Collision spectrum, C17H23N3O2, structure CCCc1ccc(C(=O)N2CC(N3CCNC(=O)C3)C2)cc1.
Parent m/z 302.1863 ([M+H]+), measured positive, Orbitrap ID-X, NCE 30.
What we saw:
strong (>30%): 147.0801 [C10H11O+]
medium (5-30%): 111.0913 [C6H11N2+] 139.0863 [C7H11N2O+]
weak (<5%): 243.1492 [C15H19N2O+]
